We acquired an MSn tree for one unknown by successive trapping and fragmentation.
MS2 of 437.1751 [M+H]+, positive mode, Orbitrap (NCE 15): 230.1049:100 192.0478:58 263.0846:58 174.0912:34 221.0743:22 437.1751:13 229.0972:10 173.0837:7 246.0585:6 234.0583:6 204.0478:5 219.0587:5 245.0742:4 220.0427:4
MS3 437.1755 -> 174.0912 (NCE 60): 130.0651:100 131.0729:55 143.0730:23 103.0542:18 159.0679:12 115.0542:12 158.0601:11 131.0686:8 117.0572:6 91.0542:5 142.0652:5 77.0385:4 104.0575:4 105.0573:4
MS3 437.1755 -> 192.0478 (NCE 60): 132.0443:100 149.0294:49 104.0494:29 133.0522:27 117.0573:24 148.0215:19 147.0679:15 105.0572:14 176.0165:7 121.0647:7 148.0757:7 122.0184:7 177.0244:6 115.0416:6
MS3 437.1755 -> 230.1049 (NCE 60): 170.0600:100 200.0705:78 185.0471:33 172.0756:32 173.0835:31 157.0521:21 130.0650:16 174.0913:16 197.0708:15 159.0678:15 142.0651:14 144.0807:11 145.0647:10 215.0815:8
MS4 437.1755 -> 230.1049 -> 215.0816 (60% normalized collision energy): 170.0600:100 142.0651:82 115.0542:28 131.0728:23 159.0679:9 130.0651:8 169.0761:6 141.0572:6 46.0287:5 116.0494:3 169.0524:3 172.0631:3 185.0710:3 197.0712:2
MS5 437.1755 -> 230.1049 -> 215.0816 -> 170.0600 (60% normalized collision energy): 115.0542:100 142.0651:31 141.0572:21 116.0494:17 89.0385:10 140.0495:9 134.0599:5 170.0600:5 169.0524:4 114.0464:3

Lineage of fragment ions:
C22H25N6O2S+ -(C11H13N5OS)-> C11H12NO+
C22H25N6O2S+ -(C9H11N4S)-> C13H14N2O2+ -(CH3)-> C12H11N2O2+ -(CH3NO)-> C11H8NO+
Q: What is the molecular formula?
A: C22H24N6O2S
Q: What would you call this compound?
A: 2-[1-(2-ethylphenyl)tetrazol-5-yl]sulfanyl-N-[2-(6-methoxy-1H-indol-3-yl)ethyl]acetamide
Q: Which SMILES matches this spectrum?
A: CCc1ccccc1-n1nnnc1SCC(=O)NCCc1c[nH]c2cc(OC)ccc12
